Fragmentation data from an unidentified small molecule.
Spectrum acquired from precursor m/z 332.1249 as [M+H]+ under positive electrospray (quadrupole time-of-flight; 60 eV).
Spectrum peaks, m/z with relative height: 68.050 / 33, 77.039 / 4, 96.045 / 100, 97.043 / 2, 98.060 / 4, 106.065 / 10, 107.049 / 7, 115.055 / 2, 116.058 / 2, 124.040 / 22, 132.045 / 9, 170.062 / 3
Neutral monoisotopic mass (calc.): 331.1168
Write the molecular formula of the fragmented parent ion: C16H18N3O5+
Identify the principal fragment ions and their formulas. 132.045 C8H6NO+; 124.040 C6H6NO2+; 106.065 C7H8N+; 98.060 C5H8NO+; 96.045 C5H6NO+; 77.039 C6H5+; 68.050 C4H6N+
Which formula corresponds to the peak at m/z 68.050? C4H6N+
What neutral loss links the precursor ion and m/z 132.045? C8H12N2O4
Any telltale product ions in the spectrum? 77.039 = phenyl
What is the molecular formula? C16H17N3O5
IHD? 10
Which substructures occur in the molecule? carboxylic acid, amide, benzene ring
Proposed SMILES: Cc1nc(C)c(C(=O)Nc2ccc(CC(=O)NCC(=O)O)cc2)o1
